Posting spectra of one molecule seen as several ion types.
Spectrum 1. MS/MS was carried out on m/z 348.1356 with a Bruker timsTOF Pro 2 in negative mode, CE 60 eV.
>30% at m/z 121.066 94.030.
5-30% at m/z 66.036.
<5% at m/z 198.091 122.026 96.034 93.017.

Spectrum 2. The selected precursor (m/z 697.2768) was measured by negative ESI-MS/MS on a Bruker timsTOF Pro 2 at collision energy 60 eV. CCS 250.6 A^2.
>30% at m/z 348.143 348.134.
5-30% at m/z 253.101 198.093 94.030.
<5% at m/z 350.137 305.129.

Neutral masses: 349.1429 from 348.1356 as [M-H]-, 349.1420 from 697.2768 as [2M-H]-.
From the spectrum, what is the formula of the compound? C20H19N3O3
Assigned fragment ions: from the [M-H]- precursor, 121.066 C8H9O-, 94.030 C5H4NO-, 66.036 C4H4N-
Please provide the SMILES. Cc1ccc(Oc2cc(CNC(=O)c3cc[nH]c(=O)c3)ccn2)cc1C
Give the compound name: N-{[2-(3,4-dimethylphenoxy)pyridin-4-yl]methyl}-2-oxo-1,2-dihydropyridine-4-carboxamide
